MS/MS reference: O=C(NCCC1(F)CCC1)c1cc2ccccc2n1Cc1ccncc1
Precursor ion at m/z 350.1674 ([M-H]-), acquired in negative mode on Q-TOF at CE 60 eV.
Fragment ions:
78.0350  999 <C5H4N->; 116.0502  68 <C8H6N->
117.0459  57; 128.0495  100 <C9H6N->
128.0544  22; 154.0677  28
179.0731  150; 180.0806  135
191.0608  66; 204.0683  150
205.0767  587 <C14H9N2->; 207.0936  710
Ion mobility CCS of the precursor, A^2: 188.3
